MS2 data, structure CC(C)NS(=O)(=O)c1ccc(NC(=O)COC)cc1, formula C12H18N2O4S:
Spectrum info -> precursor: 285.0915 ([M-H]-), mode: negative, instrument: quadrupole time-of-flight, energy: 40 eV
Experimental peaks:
strong (>30%): 118.0299 163.0639
medium (5-30%): 92.0504 134.0249 181.9918
weak (<5%): 197.0028 285.0897
Ion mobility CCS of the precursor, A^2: 180.4
